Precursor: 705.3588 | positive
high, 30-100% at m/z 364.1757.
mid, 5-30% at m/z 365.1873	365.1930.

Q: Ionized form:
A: [2M+Na]+
Q: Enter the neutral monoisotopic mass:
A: 341.1852
Q: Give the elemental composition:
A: C18H23N5O2
Q: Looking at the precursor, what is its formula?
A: C36H46N10NaO4+
Q: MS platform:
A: Bruker timsTOF Pro 2
Q: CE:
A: 20 eV
Q: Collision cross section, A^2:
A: 256.7
